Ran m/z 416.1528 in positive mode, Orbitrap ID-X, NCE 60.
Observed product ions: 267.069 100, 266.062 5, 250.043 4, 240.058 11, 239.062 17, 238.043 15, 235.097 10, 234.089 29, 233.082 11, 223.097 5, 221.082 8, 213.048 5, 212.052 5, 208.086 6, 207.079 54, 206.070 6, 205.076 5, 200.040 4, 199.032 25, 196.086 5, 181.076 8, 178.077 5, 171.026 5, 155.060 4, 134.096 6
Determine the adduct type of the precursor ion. [M+H]+
MONOISOTOPIC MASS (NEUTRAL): 415.1467
Q: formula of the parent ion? C23H22N5OS+
Assigned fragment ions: 267.069 C14H11N4S+, 240.058 C13H10N3S+, 238.043 C13H8N3S+, 221.082 C13H9N4+, 199.032 C11H7N2S+
Which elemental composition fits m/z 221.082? C13H9N4+
What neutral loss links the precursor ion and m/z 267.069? C9H11NO
Write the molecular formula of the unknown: C23H21N5OS
rdbe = 16
Anyone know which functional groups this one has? amide; thioether; benzene ring; pyrazole
Canonical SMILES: Cc1ccc(NC(=O)CSc2ccc(-c3ccc(-n4cccn4)cc3)nn2)c(C)c1
